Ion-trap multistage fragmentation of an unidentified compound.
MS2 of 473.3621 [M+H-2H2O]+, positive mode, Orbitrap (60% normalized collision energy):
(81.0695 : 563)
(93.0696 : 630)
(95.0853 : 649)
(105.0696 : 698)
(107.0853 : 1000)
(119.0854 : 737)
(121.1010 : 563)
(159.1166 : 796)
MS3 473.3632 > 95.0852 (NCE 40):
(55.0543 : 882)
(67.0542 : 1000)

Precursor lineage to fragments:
C30H49O4+ -(C23H38O4)-> C7H11+
Formula	C30H52O6
Class	Lipids and lipid-like molecules > Prenol lipids > Triterpenoids
Np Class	Terpenoids > Triterpenoids > Lanostane, Tirucallane and Euphane triterpenoids
Name	Fasciculol C
Smiles	CC(C)(O)C(O)CCC(CO)C1CCC2(C)C3=C(CC(O)C12C)C1(C)CC(O)C(O)C(C)(C)C1CC3
Main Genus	Psilocybe
